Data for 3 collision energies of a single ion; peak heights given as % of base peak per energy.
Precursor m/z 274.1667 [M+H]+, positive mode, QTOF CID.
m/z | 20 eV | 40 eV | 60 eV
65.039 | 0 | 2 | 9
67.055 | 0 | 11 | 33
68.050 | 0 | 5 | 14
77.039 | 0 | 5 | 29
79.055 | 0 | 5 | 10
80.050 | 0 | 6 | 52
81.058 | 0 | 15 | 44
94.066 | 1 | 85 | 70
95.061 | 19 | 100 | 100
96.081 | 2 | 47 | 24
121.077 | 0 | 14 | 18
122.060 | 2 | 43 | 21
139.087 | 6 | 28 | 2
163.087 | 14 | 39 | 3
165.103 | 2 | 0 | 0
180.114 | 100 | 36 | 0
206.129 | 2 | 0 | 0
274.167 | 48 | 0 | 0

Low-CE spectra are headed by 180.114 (C9H14N3O+); high-CE spectra are headed by 95.061 (C5H7N2+).
FORMULA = C14H19N5O
SMILES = c1[nH]ncc1C(C)NC(=O)c1cnc(C)nc1C(C)C
